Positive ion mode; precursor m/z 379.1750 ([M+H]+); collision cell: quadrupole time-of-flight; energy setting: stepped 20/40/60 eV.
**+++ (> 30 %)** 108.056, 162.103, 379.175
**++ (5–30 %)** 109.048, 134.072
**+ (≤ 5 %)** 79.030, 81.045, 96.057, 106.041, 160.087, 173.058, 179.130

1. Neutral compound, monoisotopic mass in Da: 378.1667
2. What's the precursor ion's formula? C19H22F3N4O+
3. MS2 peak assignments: 173.058 C9H8F3+
4. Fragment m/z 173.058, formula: C9H8F3+
5. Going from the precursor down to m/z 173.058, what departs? C10H14N4O
6. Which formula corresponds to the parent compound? C19H21F3N4O
7. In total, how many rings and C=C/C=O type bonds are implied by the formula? 10
8. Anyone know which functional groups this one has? amide; benzene ring; piperidine; pyrimidine; trifluoromethyl
9. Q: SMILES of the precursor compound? O=C(CC(c1ccccc1)C(F)(F)F)NC1CCN(c2ncccn2)CC1
10. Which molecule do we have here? 4,4,4-trifluoro-3-phenyl-N-[1-(pyrimidin-2-yl)piperidin-4-yl]butanamide
